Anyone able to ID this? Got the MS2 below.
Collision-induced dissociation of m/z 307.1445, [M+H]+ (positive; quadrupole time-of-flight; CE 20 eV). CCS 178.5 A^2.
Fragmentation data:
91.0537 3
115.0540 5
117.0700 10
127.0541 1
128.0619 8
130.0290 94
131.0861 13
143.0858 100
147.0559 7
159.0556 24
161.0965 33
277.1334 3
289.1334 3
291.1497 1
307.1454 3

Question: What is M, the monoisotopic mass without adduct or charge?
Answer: 306.1368
Question: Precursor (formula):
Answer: C19H19N2O2+
Question: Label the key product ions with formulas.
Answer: 161.0965 C11H13O+, 159.0556 C9H7N2O+, 147.0559 C8H7N2O+, 143.0858 C11H11+, 131.0861 C10H11+, 130.0290 C8H4NO+, 128.0619 C10H8+, 117.0700 C9H9+
Question: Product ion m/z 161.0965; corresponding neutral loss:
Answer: C8H6N2O
Question: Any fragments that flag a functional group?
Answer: 91.0537 = benzyl/tropylium
Question: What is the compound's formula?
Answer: C19H18N2O2
Question: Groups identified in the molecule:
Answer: amide, nitrile, benzene ring
Question: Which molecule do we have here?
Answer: 3-cyano-N-{[(2S,3R)-2-phenyloxolan-3-yl]methyl}benzamide
Question: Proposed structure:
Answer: c1ccccc1C1OCCC1CNC(=O)c1cccc(C#N)c1
